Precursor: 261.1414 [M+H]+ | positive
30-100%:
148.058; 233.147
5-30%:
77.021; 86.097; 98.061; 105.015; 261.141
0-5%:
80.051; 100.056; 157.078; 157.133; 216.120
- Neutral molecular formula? C12H18F2N2O2
- Peak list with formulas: 233.147 C11H19F2N2O+, 216.120 C11H16F2NO+, 148.058 C6H8F2NO+, 105.015 C4H3F2O+, 98.061 C5H8NO+, 86.097 C5H12N+, 77.021 C3H3F2+
- Resolved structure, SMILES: CC(C)CC1C(=O)NCCN1C(=O)C1CC1(F)F
- Which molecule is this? 4-(2,2-difluorocyclopropanecarbonyl)-3-(2-methylpropyl)piperazin-2-one
- Instrument: Bruker timsTOF Pro 2
- CE: stepped 20/40/60 eV
- CCS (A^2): 157.5
